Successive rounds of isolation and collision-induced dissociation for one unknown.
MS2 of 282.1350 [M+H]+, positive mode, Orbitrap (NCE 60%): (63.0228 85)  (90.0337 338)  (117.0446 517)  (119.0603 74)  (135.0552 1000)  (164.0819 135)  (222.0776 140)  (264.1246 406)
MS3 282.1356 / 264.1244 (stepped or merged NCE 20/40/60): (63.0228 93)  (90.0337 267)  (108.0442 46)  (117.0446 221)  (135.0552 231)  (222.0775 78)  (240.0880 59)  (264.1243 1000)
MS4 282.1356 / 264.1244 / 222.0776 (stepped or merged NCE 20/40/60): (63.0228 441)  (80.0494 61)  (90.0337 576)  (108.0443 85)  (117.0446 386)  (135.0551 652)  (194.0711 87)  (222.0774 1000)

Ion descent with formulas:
C15H16N5O+, minus H2O gives C15H14N5+, minus C3H6 gives C12H8N5+
Formula	C15H15N5O
Smiles	Cc1nc(C(=O)Nc2cc3n(n2)CCCC3)ccc1C#N
